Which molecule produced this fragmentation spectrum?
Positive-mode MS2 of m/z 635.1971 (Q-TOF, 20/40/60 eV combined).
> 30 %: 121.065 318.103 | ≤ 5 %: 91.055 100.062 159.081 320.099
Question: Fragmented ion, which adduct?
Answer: [2M+H]+
Question: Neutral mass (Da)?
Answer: 317.0946
Question: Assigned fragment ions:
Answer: 121.065 C8H9O+
Question: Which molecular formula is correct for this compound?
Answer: C14H15N5O2S
Question: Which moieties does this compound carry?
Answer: methoxy; thioether; benzene ring; pyrimidine
Question: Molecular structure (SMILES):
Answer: COc1cccc(CSCc2cc(=O)n3nc(N)[nH]c3n2)c1
